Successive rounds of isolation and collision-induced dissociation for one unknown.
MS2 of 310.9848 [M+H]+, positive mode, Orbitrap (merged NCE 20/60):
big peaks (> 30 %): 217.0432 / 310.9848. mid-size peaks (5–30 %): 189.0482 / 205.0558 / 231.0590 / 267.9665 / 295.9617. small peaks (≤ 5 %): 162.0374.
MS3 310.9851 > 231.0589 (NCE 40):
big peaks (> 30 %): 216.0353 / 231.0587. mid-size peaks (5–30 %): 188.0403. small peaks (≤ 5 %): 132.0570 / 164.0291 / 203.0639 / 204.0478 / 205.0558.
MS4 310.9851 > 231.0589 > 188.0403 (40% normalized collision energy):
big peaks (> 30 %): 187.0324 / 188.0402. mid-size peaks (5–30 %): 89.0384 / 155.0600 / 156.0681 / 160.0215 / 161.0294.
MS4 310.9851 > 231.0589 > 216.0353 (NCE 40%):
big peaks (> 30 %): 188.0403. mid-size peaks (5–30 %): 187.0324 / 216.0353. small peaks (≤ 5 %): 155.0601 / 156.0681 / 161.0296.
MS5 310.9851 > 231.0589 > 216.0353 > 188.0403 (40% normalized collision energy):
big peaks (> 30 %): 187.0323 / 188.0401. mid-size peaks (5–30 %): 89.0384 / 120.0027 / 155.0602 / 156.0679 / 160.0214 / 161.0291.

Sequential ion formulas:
C12H12BrN2OS+ -(BrH)-> C12H11N2OS+ -(C2H3O)-> C10H8N2S+
C12H12BrN2OS+ -(BrH)-> C12H11N2OS+ -(CH3)-> C11H8N2OS+ -(CO)-> C10H8N2S+
formula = C12H11BrN2OS
smiles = COc1ccc(C2=CSC3=NCCN23)cc1Br
